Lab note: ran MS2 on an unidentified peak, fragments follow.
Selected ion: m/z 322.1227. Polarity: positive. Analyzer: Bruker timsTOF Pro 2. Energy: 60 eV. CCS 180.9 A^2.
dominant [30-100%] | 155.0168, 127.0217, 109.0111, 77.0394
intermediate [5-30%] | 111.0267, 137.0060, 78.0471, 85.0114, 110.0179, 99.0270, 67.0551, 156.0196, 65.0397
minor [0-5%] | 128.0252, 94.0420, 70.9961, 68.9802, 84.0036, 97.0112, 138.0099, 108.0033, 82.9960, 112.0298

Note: [M+H]+ assumed; M = 322.1227 - 1.0073 = 321.1154 Da.
Elemental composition C15H19N3O3S (+2.2 ppm, RDBE 8), picked from 53 formulas within 10 ppm.
Which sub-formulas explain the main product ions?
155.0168 C7H7O2S+, loss of C8H13N3O
127.0217 C6H7OS+, loss of C9H13N3O2
111.0267 C6H7S+, loss of C9H13N3O3
109.0111 C6H5S+, loss of C9H15N3O3
77.0394 C6H5+, loss of C9H15N3O3S
Fragments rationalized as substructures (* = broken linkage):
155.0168 *Cc1cc(C(=O)O)sc1C
127.0217 *C(=O)c1cc(*)c(C)s1
111.0267 *Cc1cc(*)sc1C
109.0111 *Cc1cc(*)sc1C
We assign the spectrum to 5-methyl-4-{[3-(3-methyl-1,2,4-oxadiazol-5-yl)piperidin-1-yl]methyl}thiophene-2-carboxylic acid, formula C15H19N3O3S, SMILES Cc1noc(C2CCCN(Cc3cc(C(=O)O)sc3C)C2)n1.
